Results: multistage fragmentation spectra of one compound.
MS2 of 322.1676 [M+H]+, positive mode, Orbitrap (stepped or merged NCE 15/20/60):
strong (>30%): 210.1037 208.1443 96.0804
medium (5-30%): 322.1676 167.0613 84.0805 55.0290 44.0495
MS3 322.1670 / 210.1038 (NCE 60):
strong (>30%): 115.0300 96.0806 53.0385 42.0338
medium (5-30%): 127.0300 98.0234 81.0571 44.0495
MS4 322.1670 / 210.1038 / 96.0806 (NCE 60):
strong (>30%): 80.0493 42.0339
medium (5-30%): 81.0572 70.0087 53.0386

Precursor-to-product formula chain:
C15H21FN5O2+, minus C5H8N2O gives C10H13FN3O+, minus C4H3FN2O gives C6H10N+
Formula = C15H20FN5O2
Smiles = CC(C)c1noc(CN2CCC(Oc3ncc(F)cn3)CC2)n1
